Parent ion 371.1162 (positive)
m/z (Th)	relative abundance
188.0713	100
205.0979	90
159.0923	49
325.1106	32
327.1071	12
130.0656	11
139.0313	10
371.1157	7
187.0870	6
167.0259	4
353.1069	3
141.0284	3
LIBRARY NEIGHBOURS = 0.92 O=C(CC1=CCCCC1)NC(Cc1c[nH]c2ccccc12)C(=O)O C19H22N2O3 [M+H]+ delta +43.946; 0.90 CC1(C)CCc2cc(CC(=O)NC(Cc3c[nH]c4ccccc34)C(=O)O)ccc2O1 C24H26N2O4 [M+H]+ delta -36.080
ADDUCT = [M+H]+
FORMULA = C20H19ClN2O3
GROUPS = carboxylic acid, amide, benzene ring, indole, aryl chloride
SMILES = O=C(CCc1ccccc1Cl)NC(Cc1c[nH]c2ccccc12)C(=O)O
INSTRUMENT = Bruker timsTOF Pro 2
COLLISION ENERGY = 20 eV
CCS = 178.9
